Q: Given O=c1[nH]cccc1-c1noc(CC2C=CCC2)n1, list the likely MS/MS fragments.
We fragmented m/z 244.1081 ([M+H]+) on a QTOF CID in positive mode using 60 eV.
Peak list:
n,m/z,int [%],ion
1,118.041,100,
2,67.055,96,C5H7+
3,91.030,79,C5H3N2+
4,65.039,31,C5H5+
5,93.045,27,C5H5N2+
6,81.045,24,C4H5N2+
7,136.051,19,
8,77.038,16,
9,79.054,15,C6H7+
10,64.018,4,C4H2N+
11,66.034,4,C4H4N+
12,96.080,4,
13,109.038,4,C5H5N2O+
14,133.038,3,C7H5N2O+
15,103.030,3,C6H3N2+
16,105.043,3,C6H5N2+
17,110.047,2,C5H6N2O+
18,79.029,2,C4H3N2+
